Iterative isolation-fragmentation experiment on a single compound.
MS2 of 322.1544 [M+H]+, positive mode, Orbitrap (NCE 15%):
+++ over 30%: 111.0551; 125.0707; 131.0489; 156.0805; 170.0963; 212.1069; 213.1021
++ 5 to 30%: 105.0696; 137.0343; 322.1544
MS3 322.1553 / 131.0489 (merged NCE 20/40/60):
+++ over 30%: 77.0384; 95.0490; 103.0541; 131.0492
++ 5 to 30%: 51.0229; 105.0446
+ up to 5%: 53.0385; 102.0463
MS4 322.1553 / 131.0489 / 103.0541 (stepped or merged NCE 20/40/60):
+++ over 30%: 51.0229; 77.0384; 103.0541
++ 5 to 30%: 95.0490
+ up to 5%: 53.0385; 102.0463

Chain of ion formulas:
C19H20N3O2+, minus C10H13N3O gives C9H7O+, minus CO gives C8H7+
1. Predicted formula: C19H19N3O2
2. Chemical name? N-(2-methoxypyridin-3-yl)-3-phenyl-3-(1H-pyrrol-1-yl)propanamide
3. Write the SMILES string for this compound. COc1ncccc1NC(=O)CC(c1ccccc1)n1cccc1
